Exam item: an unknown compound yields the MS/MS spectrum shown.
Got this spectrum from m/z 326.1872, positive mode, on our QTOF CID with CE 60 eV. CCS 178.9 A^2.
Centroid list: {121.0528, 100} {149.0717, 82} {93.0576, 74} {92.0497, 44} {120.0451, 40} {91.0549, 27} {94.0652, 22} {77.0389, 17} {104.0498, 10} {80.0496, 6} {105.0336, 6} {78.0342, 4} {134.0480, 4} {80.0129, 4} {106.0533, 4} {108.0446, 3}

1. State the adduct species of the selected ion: [M+H]+
2. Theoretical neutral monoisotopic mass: 325.1790
3. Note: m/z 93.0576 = C6H7N+
4. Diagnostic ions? 77.0389 = phenyl
5. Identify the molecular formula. C19H23N3O2
6. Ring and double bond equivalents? 10
7. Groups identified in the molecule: amide; benzene ring
8. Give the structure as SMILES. CC(C)(CNC(=O)Cn1nc(C2CC2)ccc1=O)c1ccccc1
